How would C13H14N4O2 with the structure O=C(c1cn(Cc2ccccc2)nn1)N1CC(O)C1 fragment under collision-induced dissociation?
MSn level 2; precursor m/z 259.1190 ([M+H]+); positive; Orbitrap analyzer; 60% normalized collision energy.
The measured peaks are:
mz,intensity,formula
91.0539,100,C7H7+
103.0539,8,
65.0383,6,
130.0649,5,
